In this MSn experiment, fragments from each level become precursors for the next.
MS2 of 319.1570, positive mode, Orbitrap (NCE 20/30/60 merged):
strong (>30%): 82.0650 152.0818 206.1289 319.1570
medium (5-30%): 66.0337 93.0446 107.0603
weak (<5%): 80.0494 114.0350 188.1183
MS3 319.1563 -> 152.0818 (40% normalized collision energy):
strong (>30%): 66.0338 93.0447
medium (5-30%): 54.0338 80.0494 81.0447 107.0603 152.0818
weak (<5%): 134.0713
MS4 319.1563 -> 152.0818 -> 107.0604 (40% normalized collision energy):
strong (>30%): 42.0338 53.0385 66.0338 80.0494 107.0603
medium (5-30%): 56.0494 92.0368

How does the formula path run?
C16H20FN4O2+ -(C9H10FNO)-> C7H10N3O+ -(CH3NO)-> C6H7N2+
Which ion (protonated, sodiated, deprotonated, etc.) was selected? [M+H]+. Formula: C16H19FN4O2. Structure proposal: Cc1cc(N2CCC(Oc3ncccc3F)CC2)nc(CO)n1.
